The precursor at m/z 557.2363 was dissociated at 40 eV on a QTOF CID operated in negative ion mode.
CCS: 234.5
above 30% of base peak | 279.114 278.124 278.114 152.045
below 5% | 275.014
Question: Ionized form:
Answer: [2M-H]-
Question: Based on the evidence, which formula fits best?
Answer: C13H17N3O4
Question: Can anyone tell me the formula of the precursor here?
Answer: C26H33N6O8-
Question: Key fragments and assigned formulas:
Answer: 278.114 C13H16N3O4-; 152.045 C6H6N3O2-
Question: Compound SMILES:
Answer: C(=O)(NCC(C(=O)O)C1CCC1)c1ccc(=O)n(C)n1
